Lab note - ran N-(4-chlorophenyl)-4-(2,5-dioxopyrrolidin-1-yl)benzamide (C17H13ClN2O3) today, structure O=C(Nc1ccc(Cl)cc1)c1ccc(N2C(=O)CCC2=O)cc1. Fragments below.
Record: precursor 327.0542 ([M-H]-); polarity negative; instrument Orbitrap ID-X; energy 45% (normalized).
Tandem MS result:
(327.054 88) (192.066 9) (174.055 100) (151.990 96) (148.076 4)
(146.060 11) (126.011 6) (116.014 13) (99.008 11) (98.024 22)
(41.998 16)
